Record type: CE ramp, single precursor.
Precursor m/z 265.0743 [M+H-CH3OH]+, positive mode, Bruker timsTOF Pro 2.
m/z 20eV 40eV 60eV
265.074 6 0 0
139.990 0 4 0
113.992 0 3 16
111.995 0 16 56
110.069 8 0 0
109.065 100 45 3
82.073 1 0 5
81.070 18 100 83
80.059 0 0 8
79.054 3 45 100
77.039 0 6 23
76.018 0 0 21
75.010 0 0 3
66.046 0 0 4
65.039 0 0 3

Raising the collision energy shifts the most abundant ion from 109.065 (C7H9O+) to 79.054 (C6H7+).
fragments: 111.995 C5H3ClN+; 109.065 C7H9O+; 81.070 C6H9+; 79.054 C6H7+; 77.039 C6H5+; 76.018 C5H2N+
formula: C14H17ClN2O3
smiles: COC(=O)C1CCCCC1NC(=O)c1ccc(Cl)cn1
